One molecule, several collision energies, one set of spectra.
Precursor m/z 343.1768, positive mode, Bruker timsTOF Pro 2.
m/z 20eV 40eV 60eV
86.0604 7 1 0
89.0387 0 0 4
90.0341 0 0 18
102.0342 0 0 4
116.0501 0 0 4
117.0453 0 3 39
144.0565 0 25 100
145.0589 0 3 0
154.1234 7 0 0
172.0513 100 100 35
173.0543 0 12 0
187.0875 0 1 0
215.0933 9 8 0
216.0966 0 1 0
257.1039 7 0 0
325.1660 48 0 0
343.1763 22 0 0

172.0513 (C9H6N3O+) is most intense at low collision energy but is overtaken by 144.0565 (C8H6N3+) at high collision energy.
{"adduct": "[M+H]+", "fragments": "325.1660 C18H21N4O2+; 172.0513 C9H6N3O+; 144.0565 C8H6N3+; 90.0341 C6H4N+", "formula": "C18H22N4O3", "smiles": "C1CC(O)C(C2COCCN2C(=O)c2ccc(-c3ncn[nH]3)cc2)C1", "name": "2-{4-[4-(1H-1,2,4-triazol-5-yl)benzoyl]morpholin-3-yl}cyclopentan-1-ol"}
